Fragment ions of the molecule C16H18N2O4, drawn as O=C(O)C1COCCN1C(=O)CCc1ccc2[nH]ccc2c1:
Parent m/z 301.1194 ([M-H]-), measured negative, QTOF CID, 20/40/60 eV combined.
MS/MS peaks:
301.121 14 C16H17N2O4-
257.130 71 C15H17N2O2-
188.072 100
170.061 6 C11H8NO-
130.051 33 C5H8NO3-
CCS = 178.8
